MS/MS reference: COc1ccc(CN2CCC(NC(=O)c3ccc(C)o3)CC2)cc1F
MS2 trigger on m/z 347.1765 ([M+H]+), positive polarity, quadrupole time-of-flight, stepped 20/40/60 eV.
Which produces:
strong (>30%): 139.056 [C8H8FO+]
medium (5-30%): 77.039 [C6H5+] 105.034 [C7H5O+] 347.177 [C19H24FN2O3+]
weak (<5%): 96.037 [C6H5F+]
Ion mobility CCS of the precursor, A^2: 185.3
